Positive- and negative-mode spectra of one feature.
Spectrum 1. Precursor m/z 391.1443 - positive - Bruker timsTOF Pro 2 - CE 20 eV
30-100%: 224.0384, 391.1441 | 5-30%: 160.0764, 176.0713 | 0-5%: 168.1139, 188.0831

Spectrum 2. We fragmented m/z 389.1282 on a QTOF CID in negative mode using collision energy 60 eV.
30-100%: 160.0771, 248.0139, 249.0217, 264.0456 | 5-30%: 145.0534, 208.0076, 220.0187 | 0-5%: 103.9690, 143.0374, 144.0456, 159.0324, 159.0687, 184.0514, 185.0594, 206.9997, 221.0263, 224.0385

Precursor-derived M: 390.1370 from 391.1443 as [M+H]+, 390.1355 from 389.1282 as [M-H]-.
Formula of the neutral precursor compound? C18H22N4O4S
Annotated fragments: from the [M+H]+ precursor, 224.0384 C10H10NO3S+, 160.0764 C10H10NO+
In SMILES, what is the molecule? CC1(C)C(=O)Nc2ccc(S(=O)(=O)Nc3nnc(CC4CCCC4)o3)cc21
